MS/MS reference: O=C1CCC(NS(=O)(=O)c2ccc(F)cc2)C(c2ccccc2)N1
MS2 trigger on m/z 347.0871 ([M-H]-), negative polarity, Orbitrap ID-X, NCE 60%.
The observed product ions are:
{(63.962 4.8)[O2S-] (78.973 2.2)[HNO2S-] (79.981 7.8)[H2NO2S-] (93.034 4.8) (95.030 100.0)[C6H4F-] (110.041 43.5) (111.025 5.3) (139.019 3.8) (158.991 66.3) (174.002 58.4)}
